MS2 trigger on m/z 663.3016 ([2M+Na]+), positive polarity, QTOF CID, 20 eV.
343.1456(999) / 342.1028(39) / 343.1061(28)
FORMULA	C17H24N2O2S
